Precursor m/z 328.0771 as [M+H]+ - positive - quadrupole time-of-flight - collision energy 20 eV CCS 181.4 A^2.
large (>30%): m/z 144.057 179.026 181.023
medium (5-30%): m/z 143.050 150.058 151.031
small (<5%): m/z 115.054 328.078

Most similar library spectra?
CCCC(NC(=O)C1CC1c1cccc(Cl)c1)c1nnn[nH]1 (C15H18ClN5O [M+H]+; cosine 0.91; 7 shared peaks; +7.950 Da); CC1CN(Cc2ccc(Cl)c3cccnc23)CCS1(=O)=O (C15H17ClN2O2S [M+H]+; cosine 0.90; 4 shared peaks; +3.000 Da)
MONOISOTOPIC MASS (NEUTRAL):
327.0696
Formulas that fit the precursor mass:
C15H18ClNO3S (+0.7 ppm), C7H13F4N3O7 (+2.6 ppm), C7H16F3N3O6S (-4.2 ppm), C18H14FNO2S (-9.5 ppm); 79 CHNOPSFCl formulas within 10 ppm
So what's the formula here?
C15H18ClNO3S
What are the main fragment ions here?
179.026 C10H8ClO+; 151.031 C9H8Cl+; 143.050 C10H7O+
Translate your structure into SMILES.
O=C(NC1CCS(=O)(=O)CC1)C1CC1c1ccc(Cl)cc1
